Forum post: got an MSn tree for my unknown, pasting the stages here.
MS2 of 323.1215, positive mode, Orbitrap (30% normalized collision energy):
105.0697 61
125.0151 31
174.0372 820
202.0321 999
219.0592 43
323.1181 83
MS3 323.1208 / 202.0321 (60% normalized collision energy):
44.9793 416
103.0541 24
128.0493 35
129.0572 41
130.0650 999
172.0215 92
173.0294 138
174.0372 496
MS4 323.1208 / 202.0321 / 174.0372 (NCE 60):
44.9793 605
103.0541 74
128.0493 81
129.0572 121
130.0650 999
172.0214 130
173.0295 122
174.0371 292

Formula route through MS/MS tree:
C19H19N2OS+, minus C8H11N gives C11H8NOS+, minus CO gives C10H8NS+
Q: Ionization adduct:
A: [M+H]+
Q: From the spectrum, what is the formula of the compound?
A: C19H18N2OS
Q: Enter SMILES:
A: c1(SCC(=O)N2CCc3ccccc32)cn(C)c2ccccc12
